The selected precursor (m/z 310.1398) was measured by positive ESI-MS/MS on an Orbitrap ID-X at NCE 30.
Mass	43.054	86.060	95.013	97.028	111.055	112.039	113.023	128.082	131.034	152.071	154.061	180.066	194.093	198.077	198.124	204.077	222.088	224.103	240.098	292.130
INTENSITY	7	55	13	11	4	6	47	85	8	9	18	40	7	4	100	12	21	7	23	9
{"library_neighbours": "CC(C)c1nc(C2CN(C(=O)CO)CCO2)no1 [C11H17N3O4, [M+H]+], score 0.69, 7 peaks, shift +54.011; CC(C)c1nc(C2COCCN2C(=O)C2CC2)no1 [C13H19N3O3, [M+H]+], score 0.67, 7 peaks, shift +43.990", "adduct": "[M+H]+", "candidate_formulas": "C10H15F4N7 (+0.1 ppm), C14H19N3O5 (+0.2 ppm), C15H15N7O (-4.2 ppm); 15 CHNOPSFCl formulas within 5 ppm", "formula": "C14H19N3O5", "fragments": "198.124 C9H16N3O2+, 128.082 C5H10N3O+, 86.060 C4H8NO+", "smiles": "CC(C)c1nc(C2CN(C(=O)C3(C(=O)O)CC3)CCO2)no1"}
